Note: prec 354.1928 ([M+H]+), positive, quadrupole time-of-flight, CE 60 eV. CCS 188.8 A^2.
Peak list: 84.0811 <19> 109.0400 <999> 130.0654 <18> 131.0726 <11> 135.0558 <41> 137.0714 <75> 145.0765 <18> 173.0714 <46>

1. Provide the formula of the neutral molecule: C19H23N5O2
2. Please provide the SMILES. CCn1nc(C)cc1C(=O)N1CCC(n2c(=O)[nH]c3ccccc32)CC1
